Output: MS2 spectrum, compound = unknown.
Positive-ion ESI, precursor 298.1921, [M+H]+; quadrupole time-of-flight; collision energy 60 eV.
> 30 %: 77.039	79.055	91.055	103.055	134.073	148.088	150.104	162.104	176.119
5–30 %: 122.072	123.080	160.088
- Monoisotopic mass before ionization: 297.1841
- Formula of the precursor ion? C18H24N3O+
- Interpreted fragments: 176.119 C10H14N3+; 162.104 C9H12N3+; 148.088 C8H10N3+; 134.073 C7H8N3+; 103.055 C8H7+; 91.055 C7H7+; 79.055 C6H7+; 77.039 C6H5+
- If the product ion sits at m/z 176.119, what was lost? C8H10O
- Suggest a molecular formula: C18H23N3O
- Which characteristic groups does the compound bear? benzene ring
- Elucidated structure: n1c(C2CC2)nn(CCOc2cccc(CC)c2)c1C1CC1
